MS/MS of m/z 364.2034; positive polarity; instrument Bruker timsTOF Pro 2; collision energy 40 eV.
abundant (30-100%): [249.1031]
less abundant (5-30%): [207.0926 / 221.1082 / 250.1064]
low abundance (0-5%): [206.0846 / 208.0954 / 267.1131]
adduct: [M+H]+
neutral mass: 363.1947
formula: C22H25N3O2
fragments: 249.1031 C16H13N2O+, 221.1082 C15H13N2+, 207.0926 C14H11N2+
smiles: CN(CC1(CO)CC1)C(=O)CCc1nc2ccccc2n1-c1ccccc1
